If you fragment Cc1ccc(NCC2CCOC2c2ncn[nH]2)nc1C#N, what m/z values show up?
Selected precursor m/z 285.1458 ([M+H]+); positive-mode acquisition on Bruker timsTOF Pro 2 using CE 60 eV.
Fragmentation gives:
over 30% at m/z 117.045 90.034 146.072.
5 to 30% at m/z 122.072 78.035 119.061 107.050 95.061 83.049 92.050 82.041 120.056 80.050.
up to 5% at m/z 135.056 134.072 105.045 63.024 96.058 96.020 109.064.
CCS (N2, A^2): 163.1
